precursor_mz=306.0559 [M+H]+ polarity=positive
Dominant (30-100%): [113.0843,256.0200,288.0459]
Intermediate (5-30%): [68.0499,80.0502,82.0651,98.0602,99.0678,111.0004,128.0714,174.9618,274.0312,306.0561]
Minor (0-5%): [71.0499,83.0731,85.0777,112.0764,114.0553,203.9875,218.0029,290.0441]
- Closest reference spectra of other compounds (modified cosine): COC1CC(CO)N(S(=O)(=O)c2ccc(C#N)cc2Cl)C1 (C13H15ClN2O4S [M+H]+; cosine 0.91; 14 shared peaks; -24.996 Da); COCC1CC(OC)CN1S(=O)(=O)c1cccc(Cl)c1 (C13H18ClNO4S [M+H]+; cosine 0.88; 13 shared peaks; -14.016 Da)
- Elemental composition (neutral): C12H16ClNO4S
- Peak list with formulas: 288.0459 C12H15ClNO3S+; 274.0312 C11H13ClNO3S+; 256.0200 C11H11ClNO2S+; 174.9618 C6H4ClO2S+; 128.0714 C6H10NO2+; 113.0843 C6H11NO+; 111.0004 C6H4Cl+; 82.0651 C5H8N+
- Mass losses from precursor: H2O (water) to 288.0459; CH4O (methanol) to 274.0312
- What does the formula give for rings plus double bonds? 5
- Give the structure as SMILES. COC1CC(CO)N(S(=O)(=O)c2cccc(Cl)c2)C1
- Instrument: Bruker timsTOF Pro 2
- Which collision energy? 20 eV
- CCS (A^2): 160.3
